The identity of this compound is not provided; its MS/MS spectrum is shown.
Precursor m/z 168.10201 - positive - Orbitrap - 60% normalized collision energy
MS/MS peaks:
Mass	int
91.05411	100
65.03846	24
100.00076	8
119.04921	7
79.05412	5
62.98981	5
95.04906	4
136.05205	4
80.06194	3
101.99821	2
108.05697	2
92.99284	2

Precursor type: [M+H]+
Precursor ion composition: C9H14NO2+
Which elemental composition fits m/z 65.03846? C5H5+
From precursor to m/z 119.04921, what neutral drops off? CH7NO
Provide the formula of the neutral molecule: C9H13NO2
Translate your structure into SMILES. COc1cc(CCN)ccc1O
So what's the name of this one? 4-(2-Aminoethyl)-2-methoxyphenol
